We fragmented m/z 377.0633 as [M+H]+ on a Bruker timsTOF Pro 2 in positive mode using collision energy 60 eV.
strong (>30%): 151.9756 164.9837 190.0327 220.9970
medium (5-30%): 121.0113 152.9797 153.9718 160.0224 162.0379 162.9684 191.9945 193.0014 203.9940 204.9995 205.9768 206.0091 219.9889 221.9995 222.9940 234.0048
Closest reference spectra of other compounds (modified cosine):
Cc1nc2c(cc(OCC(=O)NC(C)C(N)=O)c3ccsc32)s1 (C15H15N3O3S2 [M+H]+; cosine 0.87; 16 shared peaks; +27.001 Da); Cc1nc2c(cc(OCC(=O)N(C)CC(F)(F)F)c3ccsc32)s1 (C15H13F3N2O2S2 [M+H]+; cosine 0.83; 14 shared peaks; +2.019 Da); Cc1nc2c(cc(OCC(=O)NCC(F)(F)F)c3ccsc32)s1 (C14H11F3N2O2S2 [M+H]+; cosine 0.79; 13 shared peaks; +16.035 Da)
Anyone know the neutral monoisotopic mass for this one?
376.0551
Possible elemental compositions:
C17H16N2O4S2 (+2.3 ppm), C9H13Cl2F3N8O (+5.0 ppm), C14H18Cl2N4O2S (+8.7 ppm), C13H12N8O2S2 (+9.5 ppm); 190 CHNOPSFCl formulas within 10 ppm
Chemical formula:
C17H16N2O4S2
DBE:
11
What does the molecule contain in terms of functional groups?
ester, amide, benzene ring, thiophene, thiazole
What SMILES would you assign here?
Cc1nc2c(cc(OCC(=O)OCC(=O)NC3CC3)c3ccsc32)s1
